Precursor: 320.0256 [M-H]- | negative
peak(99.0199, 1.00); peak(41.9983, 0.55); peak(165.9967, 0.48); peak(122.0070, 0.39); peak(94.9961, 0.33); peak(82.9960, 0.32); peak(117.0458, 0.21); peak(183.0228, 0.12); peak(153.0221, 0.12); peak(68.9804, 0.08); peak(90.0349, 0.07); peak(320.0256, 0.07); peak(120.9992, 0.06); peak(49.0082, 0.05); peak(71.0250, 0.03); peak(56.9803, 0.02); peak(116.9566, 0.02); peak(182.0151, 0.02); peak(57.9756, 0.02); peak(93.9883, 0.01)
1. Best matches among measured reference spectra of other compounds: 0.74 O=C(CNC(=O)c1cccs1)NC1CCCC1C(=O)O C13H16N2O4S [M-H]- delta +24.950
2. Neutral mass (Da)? 321.0339
3. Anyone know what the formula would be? C14H12ClN3O2S
4. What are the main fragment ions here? 165.9967 C7H4NO2S-, 122.0070 C6H4NS-, 99.0199 C3H3N2O2-, 94.9961 C5H3S-, 41.9983 CNO-
5. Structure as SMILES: c1ccc(C=NNC(=O)CNC(=O)c2cccs2)cc1Cl
6. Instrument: Orbitrap ID-X, MSn scans merged into one pseudo-MS2
7. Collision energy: stepped or merged NCE 20/30/40/60
